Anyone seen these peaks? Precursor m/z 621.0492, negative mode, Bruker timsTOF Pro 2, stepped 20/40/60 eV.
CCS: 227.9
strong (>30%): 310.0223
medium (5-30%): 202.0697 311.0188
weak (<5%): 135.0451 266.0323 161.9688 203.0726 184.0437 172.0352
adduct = [2M-H]-
formula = C13H13NO4S2
fragments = 310.0223 C13H12NO4S2-, 266.0323 C12H12NO2S2-, 135.0451 C8H7O2-
groups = carboxylic acid, sulfonamide, benzene ring, thiophene
smiles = O=C(O)c1cccc(CCNS(=O)(=O)c2cccs2)c1
name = 3-[2-(thiophene-2-sulfonamido)ethyl]benzoic acid
